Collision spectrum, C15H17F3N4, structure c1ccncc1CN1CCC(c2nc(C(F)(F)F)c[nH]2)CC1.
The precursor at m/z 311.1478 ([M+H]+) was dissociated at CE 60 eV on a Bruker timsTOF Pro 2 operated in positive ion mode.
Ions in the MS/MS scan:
- "137.0321","86" C4H4F3N2+
- "117.0263","85" C4H3F2N2+
- "94.0656","999" C6H8N+
- "93.0574","541"
- "92.0497","446" C6H6N+
- "82.0657","335" C5H8N+
- "80.0499","83" C5H6N+
- "65.0391","97" C5H5+
